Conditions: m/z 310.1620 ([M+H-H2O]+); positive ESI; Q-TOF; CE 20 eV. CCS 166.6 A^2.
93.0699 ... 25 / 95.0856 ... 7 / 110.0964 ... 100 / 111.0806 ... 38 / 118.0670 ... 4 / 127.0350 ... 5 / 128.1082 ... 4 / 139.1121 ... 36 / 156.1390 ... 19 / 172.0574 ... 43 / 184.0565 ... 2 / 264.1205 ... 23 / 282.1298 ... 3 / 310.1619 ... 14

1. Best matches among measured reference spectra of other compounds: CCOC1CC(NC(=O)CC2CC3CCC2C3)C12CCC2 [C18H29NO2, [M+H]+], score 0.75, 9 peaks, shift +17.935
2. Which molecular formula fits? C17H23F2NO3
3. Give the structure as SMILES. Fc1cccc(F)c1CC(=O)NCC1(O)CC(OCC)C1(C)C
4. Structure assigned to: 2-(2,6-difluorophenyl)-N-[(3-ethoxy-1-hydroxy-2,2-dimethylcyclobutyl)methyl]acetamide
